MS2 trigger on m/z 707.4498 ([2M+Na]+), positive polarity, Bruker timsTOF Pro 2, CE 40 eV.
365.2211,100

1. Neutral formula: C21H30N2O2
2. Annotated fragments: 365.2211 C21H30N2NaO2+
